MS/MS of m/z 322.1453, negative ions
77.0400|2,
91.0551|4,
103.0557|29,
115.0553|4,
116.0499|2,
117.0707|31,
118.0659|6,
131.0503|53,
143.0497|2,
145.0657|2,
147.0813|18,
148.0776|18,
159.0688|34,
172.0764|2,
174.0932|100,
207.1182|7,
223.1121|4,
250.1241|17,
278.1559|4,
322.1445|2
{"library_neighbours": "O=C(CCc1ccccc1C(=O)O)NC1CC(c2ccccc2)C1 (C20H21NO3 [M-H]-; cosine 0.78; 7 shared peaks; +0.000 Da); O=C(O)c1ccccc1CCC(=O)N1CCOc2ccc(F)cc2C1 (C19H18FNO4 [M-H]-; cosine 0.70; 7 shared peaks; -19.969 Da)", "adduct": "[M-H]-", "formula": "C20H21NO3", "precursor_ion": "C20H20NO3-", "smiles": "C1(c2ccccc2)CCN(C(=O)CCc2ccc(C(=O)O)cc2)C1", "instrument": "Bruker timsTOF Pro 2", "collision_energy": "40 eV", "ccs": "179.0"}
